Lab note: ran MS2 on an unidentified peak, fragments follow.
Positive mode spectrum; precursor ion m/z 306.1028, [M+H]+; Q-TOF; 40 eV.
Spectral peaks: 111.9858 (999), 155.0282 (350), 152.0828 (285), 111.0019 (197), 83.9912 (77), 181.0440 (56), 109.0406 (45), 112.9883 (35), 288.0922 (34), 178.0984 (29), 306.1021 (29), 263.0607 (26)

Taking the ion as [M+H]+, the neutral mass is 306.1028 - 1.0073 = 305.0955 Da.
Candidates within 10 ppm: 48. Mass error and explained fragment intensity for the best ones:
C10H16FN5O3S -0.9 ppm, 98%
C11H20N3O3PS -2.5 ppm, 98%
C13H15N5O2S +2.9 ppm, 98%
C12H20ClN3O2S -3.1 ppm, 98%
C8H16ClN9S +5.7 ppm, 97%
The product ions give C13H15N5O2S and C10H16FN5O3S the same support; formula: C13H15N5O2S (+2.9 ppm, RDBE 9).
Assign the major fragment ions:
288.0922 C13H14N5OS+, loss of water (H2O)
181.0440 C8H9N2OS+, loss of C5H7N3O
155.0282 C6H7N2OS+, loss of C7H9N3O
152.0828 C7H10N3O+, loss of C6H6N2OS
111.9858 C4H2NOS+, loss of C9H14N4O
111.0019 C4H3N2S+, loss of C9H13N3O2
109.0406 C5H5N2O+, loss of C8H11N3OS
83.9912 C3H2NS+, loss of C10H14N4O2
The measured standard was 4-methoxy-2-[4-(1,3-thiazole-4-carbonyl)piperazin-1-yl]pyrimidine (C13H15N5O2S), SMILES COc1ccnc(N2CCN(C(=O)c3cscn3)CC2)n1.
